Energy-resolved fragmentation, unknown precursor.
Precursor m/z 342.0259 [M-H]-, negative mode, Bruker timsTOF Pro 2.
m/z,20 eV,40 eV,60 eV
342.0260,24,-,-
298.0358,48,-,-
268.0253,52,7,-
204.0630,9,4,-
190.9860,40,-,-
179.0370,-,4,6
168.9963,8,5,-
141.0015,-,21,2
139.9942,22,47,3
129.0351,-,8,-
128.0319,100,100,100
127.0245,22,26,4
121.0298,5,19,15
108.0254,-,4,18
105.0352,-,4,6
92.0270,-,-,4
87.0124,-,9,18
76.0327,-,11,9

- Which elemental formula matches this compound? C14H11F2NO5S
- Elucidated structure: COc1ccc(S(=O)(=O)Nc2cc(F)cc(F)c2)cc1C(=O)O
